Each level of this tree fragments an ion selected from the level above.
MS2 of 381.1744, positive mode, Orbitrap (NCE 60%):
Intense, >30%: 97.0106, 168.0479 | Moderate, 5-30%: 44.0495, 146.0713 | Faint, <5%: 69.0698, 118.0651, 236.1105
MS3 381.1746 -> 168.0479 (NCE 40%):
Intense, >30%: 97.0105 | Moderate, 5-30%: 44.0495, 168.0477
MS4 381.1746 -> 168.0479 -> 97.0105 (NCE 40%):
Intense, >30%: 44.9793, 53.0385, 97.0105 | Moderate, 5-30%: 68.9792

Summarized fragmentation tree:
C21H25N4OS+ -(C13H15N3)-> C8H10NOS+ -(C3H5NO)-> C5H5S+
ADDUCT	[M+H]+
FORMULA	C21H24N4OS
SMILES	O=C(Cc1cccs1)N(CCn1ccc(-c2ccncc2)n1)C1CCCC1
